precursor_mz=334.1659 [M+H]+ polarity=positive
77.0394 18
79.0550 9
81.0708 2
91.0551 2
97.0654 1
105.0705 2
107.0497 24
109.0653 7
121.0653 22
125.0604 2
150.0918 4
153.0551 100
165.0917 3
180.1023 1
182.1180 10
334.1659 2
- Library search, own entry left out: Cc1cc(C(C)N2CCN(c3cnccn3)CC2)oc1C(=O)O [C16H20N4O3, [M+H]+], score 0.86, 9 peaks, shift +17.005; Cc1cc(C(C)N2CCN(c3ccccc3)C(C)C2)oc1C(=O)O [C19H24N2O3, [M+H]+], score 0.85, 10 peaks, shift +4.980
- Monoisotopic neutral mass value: 333.1576
- Formula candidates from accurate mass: C18H23NO5 (+3.0 ppm), C16H28FNOS2 (-3.0 ppm), C11H26ClF2N5S (+6.2 ppm), C18H24ClN3O (-6.5 ppm), C15H27NO5S (-7.1 ppm); 34 CHNOPSFCl formulas within 10 ppm
- Molecular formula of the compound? C18H23NO5
- Assign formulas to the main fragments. 182.1180 C10H16NO2+, 153.0551 C8H9O3+, 121.0653 C8H9O+, 107.0497 C7H7O+, 77.0394 C6H5+
- Compound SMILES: COCc1ccc(C2CCCN2C(C)c2cc(C)c(C(=O)O)o2)o1
- Instrument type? Bruker timsTOF Pro 2
- Which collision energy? stepped 20/40/60 eV
- CCS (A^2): 180.8
